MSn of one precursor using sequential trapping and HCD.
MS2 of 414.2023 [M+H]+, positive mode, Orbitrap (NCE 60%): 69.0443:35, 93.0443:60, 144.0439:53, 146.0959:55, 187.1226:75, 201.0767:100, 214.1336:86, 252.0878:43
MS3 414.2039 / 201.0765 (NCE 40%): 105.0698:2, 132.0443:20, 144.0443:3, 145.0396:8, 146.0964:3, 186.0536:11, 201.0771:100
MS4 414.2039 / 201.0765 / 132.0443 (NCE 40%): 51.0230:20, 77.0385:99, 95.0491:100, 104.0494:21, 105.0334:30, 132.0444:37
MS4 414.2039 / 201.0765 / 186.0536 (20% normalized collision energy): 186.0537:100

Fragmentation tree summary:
C23H24N7O+, minus C13H15N3 gives C10H9N4O+, minus CH3 gives C9H6N4O+
- Empirical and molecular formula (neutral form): C23H23N7O
- SMILES: Cc1ccc(C)c(-n2ncc(NCc3nnc4n(C)c(=O)c5ccccc5n34)c2C)c1
